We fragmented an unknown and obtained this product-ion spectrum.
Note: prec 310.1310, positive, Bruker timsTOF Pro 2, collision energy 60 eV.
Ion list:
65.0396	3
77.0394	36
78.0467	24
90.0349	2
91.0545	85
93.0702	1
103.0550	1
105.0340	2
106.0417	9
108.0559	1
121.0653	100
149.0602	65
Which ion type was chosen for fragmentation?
[M+H]+
Molecular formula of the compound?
C16H15N5O2
What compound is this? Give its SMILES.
COc1ccc(C(=O)Nc2cccc(-c3nnn[nH]3)c2)c(C)c1
What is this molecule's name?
4-methoxy-2-methyl-N-[3-(1H-1,2,3,4-tetrazol-5-yl)phenyl]benzamide
